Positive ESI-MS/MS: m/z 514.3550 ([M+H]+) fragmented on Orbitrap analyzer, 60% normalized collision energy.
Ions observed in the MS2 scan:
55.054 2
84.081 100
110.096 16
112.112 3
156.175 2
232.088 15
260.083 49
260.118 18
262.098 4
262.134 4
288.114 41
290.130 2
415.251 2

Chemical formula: C32H43N5O
Identify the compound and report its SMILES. CC(C)CCN(CCC(C)C)C(=O)c1ccc2nc(-c3ccc(C#N)cc3)c(CCCN3CCCC3)n2c1
